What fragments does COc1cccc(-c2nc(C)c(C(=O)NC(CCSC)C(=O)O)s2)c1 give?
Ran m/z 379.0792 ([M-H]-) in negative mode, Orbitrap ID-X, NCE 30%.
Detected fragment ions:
(70.995,100)
(204.047,74)
(46.995,8) (CH3S-)
(204.084,8)
(203.081,6)
(174.022,5)
(41.998,4) (CNO-)
(248.037,4)
(244.078,3)
(134.040,3)
(126.019,3)
